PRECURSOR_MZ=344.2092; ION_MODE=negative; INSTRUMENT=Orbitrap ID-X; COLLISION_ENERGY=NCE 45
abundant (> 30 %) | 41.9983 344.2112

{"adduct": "[M-H]-", "candidate_formulas": "C18H27N5O2 (0.0 ppm), C15H28FN5O3 (-3.3 ppm), C16H32N3O3P (-4.8 ppm); 11 CHNOPSFCl formulas within 5 ppm", "formula": "C18H27N5O2", "fragments": "41.9983 CNO-", "smiles": "CC(C)c1nc(N2CCCC3(C2)NC(=O)NC3=O)cc(C(C)(C)C)n1"}
